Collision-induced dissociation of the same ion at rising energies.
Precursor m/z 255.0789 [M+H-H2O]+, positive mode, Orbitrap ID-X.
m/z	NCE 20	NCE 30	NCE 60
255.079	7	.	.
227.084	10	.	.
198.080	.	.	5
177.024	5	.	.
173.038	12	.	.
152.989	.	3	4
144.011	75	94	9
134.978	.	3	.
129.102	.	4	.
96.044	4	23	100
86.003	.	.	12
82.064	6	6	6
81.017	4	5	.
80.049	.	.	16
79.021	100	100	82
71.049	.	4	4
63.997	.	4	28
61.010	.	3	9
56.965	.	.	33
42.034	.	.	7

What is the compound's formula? C11H16N2O4S
Translate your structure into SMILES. Cn1ccc(S(=O)(=O)N2CCC(C(=O)O)CC2)c1
